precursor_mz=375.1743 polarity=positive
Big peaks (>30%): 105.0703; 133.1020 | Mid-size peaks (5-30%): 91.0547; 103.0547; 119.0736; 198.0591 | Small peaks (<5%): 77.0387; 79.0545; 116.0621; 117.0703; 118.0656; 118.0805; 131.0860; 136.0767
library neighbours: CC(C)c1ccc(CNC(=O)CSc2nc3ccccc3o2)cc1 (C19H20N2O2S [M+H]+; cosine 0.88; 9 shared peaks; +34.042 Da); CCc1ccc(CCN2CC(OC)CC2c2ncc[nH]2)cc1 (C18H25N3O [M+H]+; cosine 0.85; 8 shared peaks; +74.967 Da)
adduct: [M+H]+
formula: C20H26N2O3S
fragments: 198.0591 C9H12NO2S+, 133.1020 C10H13+, 119.0736 C8H9N+, 118.0656 C8H8N+, 105.0703 C8H9+, 103.0547 C8H7+, 91.0547 C7H7+, 77.0387 C6H5+
smiles: c1(S(C)(=O)=O)ccc(C)c(NCC(=O)NC(C)c2ccc(CC)cc2)c1
instrument: Bruker timsTOF Pro 2
collision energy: 60 eV
ccs: 187.9
